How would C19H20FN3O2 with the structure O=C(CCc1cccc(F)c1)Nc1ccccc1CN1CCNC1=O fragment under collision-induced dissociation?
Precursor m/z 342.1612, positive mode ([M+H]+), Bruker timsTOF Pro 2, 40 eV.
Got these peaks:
# m/z	Relative intensity	annotation
99.056	19	C4H7N2O+
103.055	3
106.066	100
123.061	15	C8H8F+
134.060	2	C8H8NO+
238.103	3	C16H13FN+
256.113	6	C16H15FNO+
